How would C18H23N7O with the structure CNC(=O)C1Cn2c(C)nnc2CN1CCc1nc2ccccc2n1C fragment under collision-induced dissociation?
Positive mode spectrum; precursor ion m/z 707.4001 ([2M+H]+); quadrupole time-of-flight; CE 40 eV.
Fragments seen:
159.091; 10
208.119; 18
354.206; 100
CCS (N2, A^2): 259.3
